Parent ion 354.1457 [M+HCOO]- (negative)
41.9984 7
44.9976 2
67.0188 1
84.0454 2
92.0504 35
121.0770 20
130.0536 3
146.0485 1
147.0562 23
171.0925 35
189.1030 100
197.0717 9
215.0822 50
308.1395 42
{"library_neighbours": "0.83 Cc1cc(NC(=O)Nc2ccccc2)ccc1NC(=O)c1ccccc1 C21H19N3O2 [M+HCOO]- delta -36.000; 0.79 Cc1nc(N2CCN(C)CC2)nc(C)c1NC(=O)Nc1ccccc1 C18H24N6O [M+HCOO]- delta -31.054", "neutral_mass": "309.1477", "candidate_formulas": "C18H19N3O2 (-0.7 ppm), C9H21FN7O2P (-1.1 ppm), C12H25Cl2N5 (-3.9 ppm), C11H16FN9O (+4.2 ppm); 14 CHNOPSFCl formulas within 5 ppm", "formula": "C18H19N3O2", "fragments": "308.1395 C18H18N3O2-; 215.0822 C12H11N2O2-; 189.1030 C11H13N2O-", "neutral_losses": "CH2O2 (formic acid from the adduct) to 308.1395", "name": "N-{3-[(anilinocarbonyl)amino]-2-methylphenyl}cyclopropanecarboxamide", "smiles": "Cc1c(NC(=O)Nc2ccccc2)cccc1NC(=O)C1CC1", "instrument": "Orbitrap ID-X, MSn scans merged into one pseudo-MS2", "collision_energy": "NCE 15/20/40/60 merged"}
